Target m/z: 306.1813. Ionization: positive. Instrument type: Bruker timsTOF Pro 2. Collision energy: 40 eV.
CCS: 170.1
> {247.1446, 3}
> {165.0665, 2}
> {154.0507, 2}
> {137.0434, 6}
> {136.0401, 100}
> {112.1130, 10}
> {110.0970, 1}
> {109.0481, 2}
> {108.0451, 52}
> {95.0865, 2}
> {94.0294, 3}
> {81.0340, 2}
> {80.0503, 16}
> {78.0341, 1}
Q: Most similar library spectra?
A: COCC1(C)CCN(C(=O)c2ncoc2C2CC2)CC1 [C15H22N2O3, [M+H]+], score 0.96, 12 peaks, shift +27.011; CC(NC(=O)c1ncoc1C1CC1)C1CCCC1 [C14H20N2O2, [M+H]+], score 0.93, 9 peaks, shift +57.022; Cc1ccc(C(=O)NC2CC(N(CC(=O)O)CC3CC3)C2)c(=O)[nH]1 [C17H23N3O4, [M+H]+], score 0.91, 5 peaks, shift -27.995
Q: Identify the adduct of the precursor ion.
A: [M+H]+
Q: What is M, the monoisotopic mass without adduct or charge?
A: 305.1739
Q: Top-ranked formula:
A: C16H23N3O3
Q: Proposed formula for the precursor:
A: C16H24N3O3+
Q: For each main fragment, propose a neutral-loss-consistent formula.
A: 136.0401 C7H6NO2+, 112.1130 C7H14N+, 108.0451 C6H6NO+, 80.0503 C5H6N+
Q: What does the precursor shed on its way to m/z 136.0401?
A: C9H18N2O
Q: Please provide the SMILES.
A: CC(=O)NC(C)C1CCN(C(=O)c2ncoc2C2CC2)CC1
Q: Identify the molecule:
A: N-{1-[1-(5-cyclopropyl-1,3-oxazole-4-carbonyl)piperidin-4-yl]ethyl}acetamide
